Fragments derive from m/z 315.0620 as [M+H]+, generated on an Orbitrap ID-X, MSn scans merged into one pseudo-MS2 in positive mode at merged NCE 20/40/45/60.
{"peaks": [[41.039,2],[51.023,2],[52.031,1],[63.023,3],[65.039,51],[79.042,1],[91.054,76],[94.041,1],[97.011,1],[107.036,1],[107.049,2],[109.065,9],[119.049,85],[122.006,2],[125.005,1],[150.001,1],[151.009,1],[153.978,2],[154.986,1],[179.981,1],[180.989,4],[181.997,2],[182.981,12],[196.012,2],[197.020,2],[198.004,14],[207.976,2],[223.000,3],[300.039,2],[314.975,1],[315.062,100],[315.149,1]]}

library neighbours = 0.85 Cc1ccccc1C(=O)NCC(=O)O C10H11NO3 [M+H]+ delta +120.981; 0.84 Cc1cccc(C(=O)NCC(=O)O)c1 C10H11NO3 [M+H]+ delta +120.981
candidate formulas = C16H14N2OS2 (-0.1 ppm), C8H16ClFN6S2 (-1.0 ppm), C8H7F5N6O2 (-1.1 ppm); 39 CHNOPSFCl formulas within 5 ppm
formula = C16H14N2OS2
fragments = 223.000 C9H7N2OS2+; 180.989 C7H5N2S2+; 119.049 C8H7O+; 91.054 C7H7+
groups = amide, thioether, benzene ring, thiazole
smiles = CSc1nc2ccc(NC(=O)c3ccccc3C)cc2s1
name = 2-methyl-N-[2-(methylsulfanyl)-1,3-benzothiazol-6-yl]benzamide
